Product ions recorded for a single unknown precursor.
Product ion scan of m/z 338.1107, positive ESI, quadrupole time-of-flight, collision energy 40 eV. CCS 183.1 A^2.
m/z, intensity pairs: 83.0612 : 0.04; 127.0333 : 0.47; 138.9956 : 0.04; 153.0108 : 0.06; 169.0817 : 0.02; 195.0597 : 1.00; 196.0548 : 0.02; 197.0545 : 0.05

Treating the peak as [M+H]+ leaves a neutral of 338.1107 - 1.0073 = 337.1034 Da.
Mass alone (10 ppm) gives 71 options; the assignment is C14H19N5OS2, error +1.0 ppm, RDBE 8.
Fragment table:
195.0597 C9H11N2OS+, loss of C5H9N3S
153.0108 C6H5N2OS+, loss of C8H15N3S
138.9956 C5H3N2OS+, loss of C9H17N3S
127.0333 C5H7N2S+, loss of C9H13N3OS
Fragments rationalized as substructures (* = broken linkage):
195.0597 *C(=O)Nc1nc2c(s1)CC(C)CC2
138.9956 *C(=O)NCc1csc(*)n1
127.0333 *Cc1csc(NC)n1
The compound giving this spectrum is 1-(6-methyl-4,5,6,7-tetrahydro-1,3-benzothiazol-2-yl)-3-{[2-(methylamino)-1,3-thiazol-4-yl]methyl}urea, C14H19N5OS2, SMILES CNc1nc(CNC(=O)Nc2nc3c(s2)CC(C)CC3)cs1.
